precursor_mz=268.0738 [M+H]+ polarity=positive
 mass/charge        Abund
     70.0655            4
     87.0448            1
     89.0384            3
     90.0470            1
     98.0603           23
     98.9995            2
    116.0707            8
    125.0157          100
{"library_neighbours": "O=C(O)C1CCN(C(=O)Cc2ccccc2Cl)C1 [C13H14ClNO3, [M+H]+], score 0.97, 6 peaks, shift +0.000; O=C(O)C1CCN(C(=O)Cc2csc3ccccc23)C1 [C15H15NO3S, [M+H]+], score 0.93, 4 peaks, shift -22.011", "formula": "C13H14ClNO3", "precursor_ion": "C13H15ClNO3+", "smiles": "O=C(O)C1CCN(C(=O)Cc2cccc(Cl)c2)C1", "instrument": "Bruker timsTOF Pro 2", "collision_energy": "40 eV", "ccs": "160.2"}
